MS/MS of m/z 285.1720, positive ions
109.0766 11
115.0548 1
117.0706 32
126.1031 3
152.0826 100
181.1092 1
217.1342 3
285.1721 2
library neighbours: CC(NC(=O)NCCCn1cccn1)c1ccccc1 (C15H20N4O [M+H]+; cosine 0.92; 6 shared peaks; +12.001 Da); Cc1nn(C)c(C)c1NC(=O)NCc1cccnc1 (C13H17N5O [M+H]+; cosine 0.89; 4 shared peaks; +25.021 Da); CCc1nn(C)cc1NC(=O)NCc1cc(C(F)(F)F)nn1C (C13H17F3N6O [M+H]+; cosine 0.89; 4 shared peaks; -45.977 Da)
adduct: [M+H]+
neutral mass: 284.1637
formula: C16H20N4O
precursor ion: C16H21N4O+
smiles: O=C(NCCCn1cccn1)N1CCC1c1ccccc1
name: 2-phenyl-N-[3-(1H-pyrazol-1-yl)propyl]azetidine-1-carboxamide
instrument: Bruker timsTOF Pro 2
collision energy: 20 eV
ccs: 168.2
